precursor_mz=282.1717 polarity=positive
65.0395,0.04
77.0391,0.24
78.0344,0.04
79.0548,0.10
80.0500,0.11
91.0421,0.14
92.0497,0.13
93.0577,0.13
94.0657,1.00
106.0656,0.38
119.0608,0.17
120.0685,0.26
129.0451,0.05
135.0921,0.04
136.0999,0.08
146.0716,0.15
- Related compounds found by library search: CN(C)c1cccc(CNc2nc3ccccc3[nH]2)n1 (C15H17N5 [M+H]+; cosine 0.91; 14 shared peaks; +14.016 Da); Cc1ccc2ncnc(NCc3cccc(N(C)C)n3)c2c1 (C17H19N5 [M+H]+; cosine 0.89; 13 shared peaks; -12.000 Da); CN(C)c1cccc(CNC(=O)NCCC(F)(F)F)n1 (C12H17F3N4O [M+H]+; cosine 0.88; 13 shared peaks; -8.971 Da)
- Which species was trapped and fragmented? [M+H]+
- Write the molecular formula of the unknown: C16H19N5
- Peak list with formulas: 120.0685 C7H8N2+, 119.0608 C7H7N2+, 106.0656 C7H8N+, 94.0657 C6H8N+, 77.0391 C6H5+
- Deduced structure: c1(NCc2cccc(N(C)C)n2)nc2ccccc2n1C
- Instrument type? Bruker timsTOF Pro 2
- Which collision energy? 60 eV
- Collision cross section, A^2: 165.1
